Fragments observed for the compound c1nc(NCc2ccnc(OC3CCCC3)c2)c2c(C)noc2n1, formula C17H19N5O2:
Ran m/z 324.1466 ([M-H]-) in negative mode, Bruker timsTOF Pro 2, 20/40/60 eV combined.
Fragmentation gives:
Abundant, 30-100% at m/z 324.147 [C17H18N5O2-].
Less abundant, 5-30% at m/z 297.138 [C16H17N4O2-]; 256.085 [C12H10N5O2-]; 254.069 [C12H8N5O2-]; 161.047 [C7H5N4O-]; 148.039.
Low abundance, 0-5% at m/z 240.054 [C11H6N5O2-]; 229.074; 215.057; 213.078; 147.031 [C6H3N4O-].
